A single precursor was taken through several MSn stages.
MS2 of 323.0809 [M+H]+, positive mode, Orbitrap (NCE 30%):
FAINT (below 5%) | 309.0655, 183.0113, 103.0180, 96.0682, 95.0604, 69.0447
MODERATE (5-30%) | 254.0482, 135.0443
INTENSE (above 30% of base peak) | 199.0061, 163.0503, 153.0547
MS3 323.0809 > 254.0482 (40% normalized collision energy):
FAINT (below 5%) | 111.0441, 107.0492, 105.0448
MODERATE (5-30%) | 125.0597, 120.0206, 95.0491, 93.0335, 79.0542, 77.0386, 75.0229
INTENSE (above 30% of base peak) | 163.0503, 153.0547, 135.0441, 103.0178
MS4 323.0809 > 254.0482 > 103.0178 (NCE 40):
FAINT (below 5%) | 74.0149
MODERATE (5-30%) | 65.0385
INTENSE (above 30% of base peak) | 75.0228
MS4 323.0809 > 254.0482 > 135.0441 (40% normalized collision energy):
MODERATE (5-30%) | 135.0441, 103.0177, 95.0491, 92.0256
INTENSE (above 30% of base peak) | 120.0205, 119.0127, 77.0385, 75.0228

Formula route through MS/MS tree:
C13H15N4O4S+ -(C2H3N3)-> C11H12NO4S+ -(C4H9NO3S)-> C7H3O+
C13H15N4O4S+ -(C2H3N3)-> C11H12NO4S+ -(C3H5NO2S)-> C8H7O2+
Suggest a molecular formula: C13H14N4O4S
Best-matching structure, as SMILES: COC(=O)c1ccc(S(=O)(=O)N2CC(n3ccnn3)C2)cc1
